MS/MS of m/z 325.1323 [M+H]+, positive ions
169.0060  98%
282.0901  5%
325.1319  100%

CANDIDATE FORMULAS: C9H21ClN8OS (+0.8 ppm), C16H21ClN2O3 (+2.9 ppm), C16H24Cl2F2 (+8.4 ppm); 49 CHNOPSFCl formulas within 10 ppm
FORMULA: C16H21ClN2O3
PRECURSOR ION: C16H22ClN2O3+
GROUPS: amide, methoxy, tertiary amine, benzene ring, piperazine, aryl chloride
SMILES: COc1ccc(Cl)cc1C(=O)N1CCN(C2CCOC2)CC1
INSTRUMENT: Bruker timsTOF Pro 2
COLLISION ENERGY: 20 eV
CCS: 175.0
